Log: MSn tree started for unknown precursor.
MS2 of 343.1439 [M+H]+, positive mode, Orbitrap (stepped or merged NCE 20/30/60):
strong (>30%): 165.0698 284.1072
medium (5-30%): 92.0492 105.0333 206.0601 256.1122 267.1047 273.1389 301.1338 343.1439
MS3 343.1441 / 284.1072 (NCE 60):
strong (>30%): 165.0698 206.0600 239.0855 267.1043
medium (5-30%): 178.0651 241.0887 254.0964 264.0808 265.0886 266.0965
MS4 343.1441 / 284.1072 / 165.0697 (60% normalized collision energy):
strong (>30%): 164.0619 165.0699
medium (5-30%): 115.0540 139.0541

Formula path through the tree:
C22H19N2O2+, minus C2H5NO gives C20H14NO+, minus C7H5NO gives C13H9+
Q: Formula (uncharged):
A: C22H18N2O2
Q: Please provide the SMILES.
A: CC1=NN(c2ccccc2)C(=O)C(c2ccccc2)(c2ccccc2)O1
